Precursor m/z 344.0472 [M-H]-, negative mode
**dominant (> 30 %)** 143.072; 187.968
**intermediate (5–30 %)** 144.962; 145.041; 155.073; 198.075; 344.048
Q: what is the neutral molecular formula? C15H17Cl2NO4
Ion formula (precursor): C15H16Cl2NO4-
2D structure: O=C(NCC(C(=O)O)C1CCOCC1)c1cc(Cl)ccc1Cl
Which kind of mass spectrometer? Bruker timsTOF Pro 2
Collision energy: 40 eV
CCS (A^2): 180.9
